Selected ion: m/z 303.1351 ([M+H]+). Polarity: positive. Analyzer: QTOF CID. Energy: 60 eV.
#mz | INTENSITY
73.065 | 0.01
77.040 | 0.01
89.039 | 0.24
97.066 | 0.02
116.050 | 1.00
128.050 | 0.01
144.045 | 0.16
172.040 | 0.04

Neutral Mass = 302.1267
Formula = C16H18N2O4
Smiles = CCC(C)(CC(=O)O)NC(=O)c1coc(-c2ccccc2)n1
Name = 3-methyl-3-[(2-phenyl-1,3-oxazol-4-yl)formamido]pentanoic acid
